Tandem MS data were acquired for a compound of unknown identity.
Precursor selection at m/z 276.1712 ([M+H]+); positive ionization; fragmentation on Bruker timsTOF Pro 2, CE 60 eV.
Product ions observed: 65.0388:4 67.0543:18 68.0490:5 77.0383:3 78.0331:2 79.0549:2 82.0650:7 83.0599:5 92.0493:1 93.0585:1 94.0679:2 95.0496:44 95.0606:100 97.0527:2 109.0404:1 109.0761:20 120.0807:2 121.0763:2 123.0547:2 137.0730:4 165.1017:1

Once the [M+H]+ adduct is accounted for, M = 276.1712 - 1.0073 = 275.1639 Da.
Note: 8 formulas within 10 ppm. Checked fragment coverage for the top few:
C8H21N9S -0.5 ppm, 79%
C15H21N3O2 +2.0 ppm, 98%
C12H22FN3O3 -2.2 ppm, 93%
C10H22ClN7 +5.1 ppm, 73%
C8H18FN9O +7.6 ppm, 98%
Candidate C15H21N3O2 preferred (+2.0 ppm, RDBE 7); candidates such as C8H18FN9O achieve the same coverage only with more heteroatom kinds.
Product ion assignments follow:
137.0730 C7H9N2O+, loss of C8H13NO
109.0761 C6H9N2+, loss of C9H13NO2
95.0606 C5H7N2+, loss of C10H15NO2
95.0496 C6H7O+, loss of C9H15N3O
83.0599 C4H7N2+, loss of C11H15NO2
82.0650 C5H8N+, loss of C10H14N2O2
68.0490 C4H6N+, loss of C11H16N2O2
67.0543 C5H7+, loss of C10H15N3O2
65.0388 C5H5+, loss of C10H17N3O2
Confirmed: Cn1cc(C2OCCCC2NC(=O)C2=CCCC2)cn1 (C15H21N3O2).
